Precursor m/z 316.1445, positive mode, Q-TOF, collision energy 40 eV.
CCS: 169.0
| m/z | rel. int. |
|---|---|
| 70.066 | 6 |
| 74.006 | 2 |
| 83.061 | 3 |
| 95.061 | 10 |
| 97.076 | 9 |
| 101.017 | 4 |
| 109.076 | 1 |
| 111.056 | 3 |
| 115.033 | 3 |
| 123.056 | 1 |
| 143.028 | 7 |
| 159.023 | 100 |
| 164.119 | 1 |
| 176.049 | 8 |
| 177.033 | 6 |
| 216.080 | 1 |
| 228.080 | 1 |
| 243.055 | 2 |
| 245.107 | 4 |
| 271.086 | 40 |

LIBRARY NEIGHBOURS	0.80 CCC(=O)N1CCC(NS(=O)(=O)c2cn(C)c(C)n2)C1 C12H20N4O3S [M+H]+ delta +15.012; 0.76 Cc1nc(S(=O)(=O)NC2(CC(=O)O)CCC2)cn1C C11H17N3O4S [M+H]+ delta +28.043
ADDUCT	[M+H]+
NEUTRAL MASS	315.1365
FORMULA	C12H21N5O3S
NEUTRAL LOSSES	C2H7N (dimethylamine or ethylamine) to 271.086
RDBE	5
SMILES	CCNC(=O)N1CCC(NS(=O)(=O)c2cn(C)c(C)n2)C1
